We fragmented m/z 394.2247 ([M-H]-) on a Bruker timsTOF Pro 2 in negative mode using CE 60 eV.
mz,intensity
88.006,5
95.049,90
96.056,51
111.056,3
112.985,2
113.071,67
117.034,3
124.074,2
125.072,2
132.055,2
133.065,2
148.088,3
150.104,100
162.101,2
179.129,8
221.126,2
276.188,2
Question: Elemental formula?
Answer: C22H29N5O2
Question: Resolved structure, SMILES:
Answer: N1(C(=O)Cc2ccccc2)CCCC1C(=O)NCCc1nnc2n1CCCCC2
